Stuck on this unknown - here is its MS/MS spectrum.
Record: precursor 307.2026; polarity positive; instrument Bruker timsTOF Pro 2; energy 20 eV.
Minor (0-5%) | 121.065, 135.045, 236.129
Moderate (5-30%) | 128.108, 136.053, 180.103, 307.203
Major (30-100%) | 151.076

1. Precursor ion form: [M+H]+
2. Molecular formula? C17H26N2O3
3. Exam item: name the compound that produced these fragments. [(4-cyclopropylmorpholin-2-yl)methyl][(2,3-dimethoxyphenyl)methyl]amine
4. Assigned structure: COc1cccc(CNCC2CN(C3CC3)CCO2)c1OC
